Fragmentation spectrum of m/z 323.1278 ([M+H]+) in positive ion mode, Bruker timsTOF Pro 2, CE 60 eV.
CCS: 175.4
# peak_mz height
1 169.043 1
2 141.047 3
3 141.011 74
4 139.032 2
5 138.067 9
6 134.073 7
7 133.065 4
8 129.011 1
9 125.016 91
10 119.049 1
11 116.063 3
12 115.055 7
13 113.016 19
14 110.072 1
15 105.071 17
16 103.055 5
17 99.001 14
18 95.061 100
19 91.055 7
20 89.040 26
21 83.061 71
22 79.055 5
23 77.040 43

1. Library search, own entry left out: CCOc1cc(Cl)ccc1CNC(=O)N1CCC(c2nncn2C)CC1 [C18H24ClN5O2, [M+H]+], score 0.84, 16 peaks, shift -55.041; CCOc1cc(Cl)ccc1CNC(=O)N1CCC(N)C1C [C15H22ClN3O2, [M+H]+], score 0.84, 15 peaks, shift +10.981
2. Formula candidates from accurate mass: C15H19ClN4O2 (+2.7 ppm), C8H21F2N4O5P (-3.8 ppm), C10H17ClF2N8 (-8.5 ppm); 59 CHNOPSFCl formulas within 10 ppm
3. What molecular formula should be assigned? C15H19ClN4O2
4. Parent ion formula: C15H20ClN4O2+
5. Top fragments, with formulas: 141.011 C7H6ClO+, 125.016 C7H6Cl+, 113.016 C6H6Cl+, 105.071 C8H9+, 95.061 C5H7N2+, 89.040 C7H5+, 83.061 C4H7N2+, 77.040 C6H5+
6. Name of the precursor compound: 1-[(4-chloro-2-ethoxyphenyl)methyl]-3-[(1-methyl-1H-pyrazol-4-yl)methyl]urea
7. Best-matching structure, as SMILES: CCOc1cc(Cl)ccc1CNC(=O)NCc1cnn(C)c1
